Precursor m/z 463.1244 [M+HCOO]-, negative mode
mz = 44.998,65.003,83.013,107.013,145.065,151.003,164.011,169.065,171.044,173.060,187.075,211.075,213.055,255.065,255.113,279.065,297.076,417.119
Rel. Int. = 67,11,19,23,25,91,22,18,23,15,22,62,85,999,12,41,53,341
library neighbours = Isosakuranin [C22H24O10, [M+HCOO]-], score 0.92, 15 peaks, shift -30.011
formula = C21H22O9
rdbe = 11
class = Flavonoids
np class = Shikimates and Phenylpropanoids / Flavonoids
smiles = c1ccc(C2CC(=O)c3c(O)cc(OC4OC(CO)C(O)C(O)C4O)cc3O2)cc1
name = Pinocembrin-7-O-D-glucoside
reported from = Viscum articulatum, Viscum coloratum
instrument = Orbitrap ID-X
collision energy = stepped or merged NCE 15/20/60
